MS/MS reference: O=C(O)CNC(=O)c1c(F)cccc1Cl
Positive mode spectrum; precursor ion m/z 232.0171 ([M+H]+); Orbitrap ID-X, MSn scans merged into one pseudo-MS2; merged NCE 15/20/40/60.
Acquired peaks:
mz 74.015, intensity 17, annotation C6H2+;
mz 86.963, intensity 4;
mz 93.013, intensity 5, annotation C6H2F+;
mz 94.021, intensity 7, annotation C6H3F+;
mz 108.984, intensity 37, annotation C6H2Cl+;
mz 111.024, intensity 4;
mz 112.032, intensity 2;
mz 128.990, intensity 7, annotation C6H3ClF+;
mz 147.001, intensity 7;
mz 156.985, intensity 100, annotation C7H3ClFO+;
mz 232.018, intensity 3, annotation C9H8ClFNO3+
